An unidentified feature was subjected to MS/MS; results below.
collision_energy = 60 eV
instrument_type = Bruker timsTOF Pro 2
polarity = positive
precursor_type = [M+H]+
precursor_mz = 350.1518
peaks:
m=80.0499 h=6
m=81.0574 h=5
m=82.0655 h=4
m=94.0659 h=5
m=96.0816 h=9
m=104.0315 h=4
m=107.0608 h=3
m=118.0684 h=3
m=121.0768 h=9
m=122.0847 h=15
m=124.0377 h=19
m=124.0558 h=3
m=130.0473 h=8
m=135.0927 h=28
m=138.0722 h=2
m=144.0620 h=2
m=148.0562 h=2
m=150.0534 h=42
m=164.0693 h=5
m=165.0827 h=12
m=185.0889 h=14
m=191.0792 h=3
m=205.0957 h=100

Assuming [M+H]+, what neutral mass results? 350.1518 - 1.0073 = 349.1445 Da.
10 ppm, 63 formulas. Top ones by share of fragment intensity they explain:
C11H24N7O2PS -1.3 ppm, 100%
C15H22F3N3OS +2.7 ppm, 100%
C15H25F2N3S2 -3.6 ppm, 99%
Tie-break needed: C15H22F3N3OS = C11H24N7O2PS on fragment coverage. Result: C15H22F3N3OS (+2.7 ppm, RDBE 5).
Product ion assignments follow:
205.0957 C9H12F3N2+, loss of C6H11NOS
185.0889 C9H11F2N2+, loss of C6H12FNOS
165.0827 C9H10FN2+, loss of C6H13F2NOS
96.0816 C6H10N+, loss of C9H13F3N2OS
80.0499 C5H6N+, loss of C10H17F3N2OS
Observed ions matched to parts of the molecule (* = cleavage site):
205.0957 *C(C)c1c(C)nn(CC(F)(F)F)c1C
These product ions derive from Cc1nn(CC(F)(F)F)c(C)c1C(C)C(=O)N1CCCSCC1, molecular formula C15H22F3N3OS.
